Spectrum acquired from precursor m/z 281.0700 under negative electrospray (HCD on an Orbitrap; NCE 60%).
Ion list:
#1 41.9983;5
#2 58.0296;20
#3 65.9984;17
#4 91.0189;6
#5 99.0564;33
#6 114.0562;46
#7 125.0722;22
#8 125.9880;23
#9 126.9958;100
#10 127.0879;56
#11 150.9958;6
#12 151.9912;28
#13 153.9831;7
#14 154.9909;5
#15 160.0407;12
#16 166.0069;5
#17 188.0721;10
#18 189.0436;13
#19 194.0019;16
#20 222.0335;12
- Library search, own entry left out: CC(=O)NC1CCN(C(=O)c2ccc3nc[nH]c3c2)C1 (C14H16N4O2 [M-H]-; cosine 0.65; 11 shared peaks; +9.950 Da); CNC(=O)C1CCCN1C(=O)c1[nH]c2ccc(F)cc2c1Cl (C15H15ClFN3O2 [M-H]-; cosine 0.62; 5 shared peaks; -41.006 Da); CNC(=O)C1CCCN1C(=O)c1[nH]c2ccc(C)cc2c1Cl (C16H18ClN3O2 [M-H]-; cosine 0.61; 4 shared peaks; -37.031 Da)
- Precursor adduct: [M-H]-
- Formula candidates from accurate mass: C13H15ClN2O3 (+0.6 ppm), C14H10F4N2 (-2.6 ppm), C11H11FN4O4 (+3.0 ppm); 17 CHNOPSFCl formulas within 5 ppm
- Which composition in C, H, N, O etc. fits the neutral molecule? C13H15ClN2O3
- Rings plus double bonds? 7
- Top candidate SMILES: CNC(=O)C1CCCN1C(=O)c1ccc(O)c(Cl)c1
